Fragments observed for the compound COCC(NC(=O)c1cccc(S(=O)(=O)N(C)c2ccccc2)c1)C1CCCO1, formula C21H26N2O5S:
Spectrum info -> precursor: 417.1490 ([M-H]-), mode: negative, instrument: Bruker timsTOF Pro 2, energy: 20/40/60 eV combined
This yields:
63.0570   3 | 106.0658   63 | 158.0601   66 | 216.9716   4 | 225.0460   100 | 313.0307   4 | 384.1225   74
Ion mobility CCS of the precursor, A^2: 216.3
